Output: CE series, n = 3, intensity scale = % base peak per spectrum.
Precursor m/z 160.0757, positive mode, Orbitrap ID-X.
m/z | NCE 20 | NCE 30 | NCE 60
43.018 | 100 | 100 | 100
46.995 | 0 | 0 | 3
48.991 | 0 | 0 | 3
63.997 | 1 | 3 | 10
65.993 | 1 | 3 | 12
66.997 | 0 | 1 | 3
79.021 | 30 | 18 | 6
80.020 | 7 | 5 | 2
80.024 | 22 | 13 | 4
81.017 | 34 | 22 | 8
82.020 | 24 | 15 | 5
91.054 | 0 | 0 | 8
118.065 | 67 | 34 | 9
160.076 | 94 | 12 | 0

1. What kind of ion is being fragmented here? [M+H]+
2. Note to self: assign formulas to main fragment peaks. 118.065 C8H8N+, 43.018 C2H3O+
3. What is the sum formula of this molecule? C10H9NO
4. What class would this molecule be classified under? Organoheterocyclic compounds > Indoles and derivatives
5. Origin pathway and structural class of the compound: Alkaloids > Tryptophan alkaloids
6. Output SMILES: CC(=O)c1c[nH]c2ccccc12
7. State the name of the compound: 3-Acetylindole
8. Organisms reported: Strychnos cathayensis
